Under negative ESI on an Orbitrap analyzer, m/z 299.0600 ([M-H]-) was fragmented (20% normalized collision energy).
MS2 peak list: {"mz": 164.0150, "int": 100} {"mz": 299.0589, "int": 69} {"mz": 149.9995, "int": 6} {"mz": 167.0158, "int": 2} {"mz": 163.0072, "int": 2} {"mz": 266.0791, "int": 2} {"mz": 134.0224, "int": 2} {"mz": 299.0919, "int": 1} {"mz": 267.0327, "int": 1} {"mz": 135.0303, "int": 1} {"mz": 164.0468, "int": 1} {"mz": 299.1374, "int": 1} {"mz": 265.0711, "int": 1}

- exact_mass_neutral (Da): 300.0681
- Parent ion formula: C14H11N4O2S-
- MolecularFormula: C14H12N4O2S
- What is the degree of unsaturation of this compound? 11
- Write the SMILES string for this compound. COc1ccc(C(=O)CSc2ncnc3nc[nH]c23)cc1
